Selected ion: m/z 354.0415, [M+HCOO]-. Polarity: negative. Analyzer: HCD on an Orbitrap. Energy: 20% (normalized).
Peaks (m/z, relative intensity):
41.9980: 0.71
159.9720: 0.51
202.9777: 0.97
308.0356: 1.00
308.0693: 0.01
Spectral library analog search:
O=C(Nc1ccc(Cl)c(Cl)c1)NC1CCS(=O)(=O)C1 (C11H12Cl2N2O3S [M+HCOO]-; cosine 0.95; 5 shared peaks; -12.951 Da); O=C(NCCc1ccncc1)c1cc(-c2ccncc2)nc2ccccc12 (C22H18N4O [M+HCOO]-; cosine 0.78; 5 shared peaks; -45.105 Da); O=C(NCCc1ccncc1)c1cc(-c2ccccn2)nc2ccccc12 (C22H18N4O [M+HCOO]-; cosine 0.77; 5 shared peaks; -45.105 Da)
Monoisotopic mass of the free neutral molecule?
309.0436
Possible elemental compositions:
C9H18ClF2NO2S2 (-0.8 ppm), C14H13Cl2N3O (-0.9 ppm), C12H17ClFNOS2 (+2.9 ppm), C7H17FNO7PS (-4.7 ppm); 35 CHNOPSFCl formulas within 5 ppm
Formula:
C14H13Cl2N3O
Formula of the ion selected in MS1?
C15H14Cl2N3O3-
Major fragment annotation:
308.0356 C14H12Cl2N3O-, 202.9777 C7H5Cl2N2O-, 159.9720 C6H4Cl2N-, 41.9980 CNO-
Identify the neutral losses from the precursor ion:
CH2O2 (formic acid from the adduct) to 308.0356
functional_groups:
urea, benzene ring, pyridine, aryl chloride
Give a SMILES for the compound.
O=C(NCCc1ccncc1)Nc1ccc(Cl)c(Cl)c1
